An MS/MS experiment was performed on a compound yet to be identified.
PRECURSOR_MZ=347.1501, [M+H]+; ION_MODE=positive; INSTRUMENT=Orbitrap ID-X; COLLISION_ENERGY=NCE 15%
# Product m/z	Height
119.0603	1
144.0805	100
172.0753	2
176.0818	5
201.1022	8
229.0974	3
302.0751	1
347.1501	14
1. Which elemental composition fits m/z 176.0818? C9H10N3O+
2. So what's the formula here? C20H18N4O2
3. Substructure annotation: amide; benzene ring; indole
4. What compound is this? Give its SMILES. Cn1cc(CC(=O)NCc2nc(-c3ccccc3)no2)c2ccccc21
